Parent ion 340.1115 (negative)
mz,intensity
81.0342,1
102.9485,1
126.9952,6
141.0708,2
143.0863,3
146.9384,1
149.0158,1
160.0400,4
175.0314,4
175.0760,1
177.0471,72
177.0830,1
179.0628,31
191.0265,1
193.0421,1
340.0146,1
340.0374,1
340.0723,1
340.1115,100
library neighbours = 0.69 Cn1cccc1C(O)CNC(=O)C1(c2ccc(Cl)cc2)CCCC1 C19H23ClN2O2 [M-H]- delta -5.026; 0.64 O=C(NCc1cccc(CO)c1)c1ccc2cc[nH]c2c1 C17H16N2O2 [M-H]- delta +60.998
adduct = [M-H]-
candidate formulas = C20H20ClNO2 (+1.5 ppm), C16H13F2N7 (-3.7 ppm), C26H15N (-4.9 ppm); 34 CHNOPSFCl formulas within 5 ppm
formula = C20H20ClNO2
smiles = CC(=O)c1cccc(NC(=O)C2(c3ccc(Cl)cc3)CCCC2)c1
name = N-(3-acetylphenyl)-1-(4-chlorophenyl)cyclopentanecarboxamide
instrument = Orbitrap ID-X
collision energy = stepped or merged NCE 20/30/60
